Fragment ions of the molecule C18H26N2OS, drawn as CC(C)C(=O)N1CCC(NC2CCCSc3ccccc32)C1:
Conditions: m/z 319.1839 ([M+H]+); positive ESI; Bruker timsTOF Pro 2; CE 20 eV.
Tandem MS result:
87.092 (3) [C4H11N2+] 135.027 (8) [C8H7S+] 157.134 (60) [C8H17N2O+] 163.058 (100) [C10H11S+] 165.055 (6) 319.184 (4) [C18H27N2OS+]
CCS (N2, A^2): 174.4
